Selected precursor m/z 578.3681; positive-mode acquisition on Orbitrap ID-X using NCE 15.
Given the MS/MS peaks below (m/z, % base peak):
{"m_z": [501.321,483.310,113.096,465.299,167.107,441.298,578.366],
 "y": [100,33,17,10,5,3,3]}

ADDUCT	[M+NH4]+
PRECURSOR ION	C32H52NO8+
FORMULA	C32H48O8
RDBE	9
CLASS	Steroids and steroid derivatives
NAME	Dihydrocucurbitacin b
SMILES	CC(=O)OC(C)(C)CCC(=O)C(C)(O)C1C(O)CC2(C)C3CC=C4C(CC(O)C(=O)C4(C)C)C3(C)C(=O)CC12C
